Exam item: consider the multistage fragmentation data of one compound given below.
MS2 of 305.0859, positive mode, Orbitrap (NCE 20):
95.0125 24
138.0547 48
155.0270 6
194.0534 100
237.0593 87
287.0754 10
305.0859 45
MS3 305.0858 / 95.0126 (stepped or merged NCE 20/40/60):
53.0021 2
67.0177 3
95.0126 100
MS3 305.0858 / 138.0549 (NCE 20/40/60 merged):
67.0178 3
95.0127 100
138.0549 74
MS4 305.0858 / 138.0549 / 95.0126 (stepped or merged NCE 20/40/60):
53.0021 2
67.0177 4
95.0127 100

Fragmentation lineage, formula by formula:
C11H12F3N4O3+, minus C6H9F3N4O gives C5H3O2+
C11H12F3N4O3+, minus C4H4F3N3O gives C7H8NO2+, minus C2H5N gives C5H3O2+
Which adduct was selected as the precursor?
[M+H]+
What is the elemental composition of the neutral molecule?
C11H11F3N4O3
Can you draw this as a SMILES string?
Cn1c(C(F)(F)F)nn(CCNC(=O)c2ccco2)c1=O
